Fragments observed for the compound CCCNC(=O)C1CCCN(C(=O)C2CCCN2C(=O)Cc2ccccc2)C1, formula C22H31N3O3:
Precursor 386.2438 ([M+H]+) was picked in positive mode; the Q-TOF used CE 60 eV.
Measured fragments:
+++ [> 30 %] at m/z 70.066, 91.055.
++ [5–30 %] at m/z 84.081, 112.076, 153.140, 171.149.
+ [≤ 5 %] at m/z 114.093.
CCS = 191.2
